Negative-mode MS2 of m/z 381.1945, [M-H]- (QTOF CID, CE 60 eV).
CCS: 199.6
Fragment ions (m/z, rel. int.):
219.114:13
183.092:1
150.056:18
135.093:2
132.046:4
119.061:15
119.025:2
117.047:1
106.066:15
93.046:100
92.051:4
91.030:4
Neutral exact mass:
382.2005
Looking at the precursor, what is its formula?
C21H25N4O3-
Exercise: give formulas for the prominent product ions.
119.061 C7H7N2-, 106.066 C7H8N-, 93.046 C5H5N2-
m/z 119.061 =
C7H7N2-
Which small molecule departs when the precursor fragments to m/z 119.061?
C14H18N2O3
Give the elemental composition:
C21H26N4O3
Equivalents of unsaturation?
11
What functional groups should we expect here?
amide, aniline nitrogen, benzene ring, pyridine, morpholine
What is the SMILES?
c1(NC(=O)c2cccnc2NC(C)C)ccc(C)c(C(=O)N2CCOCC2)c1
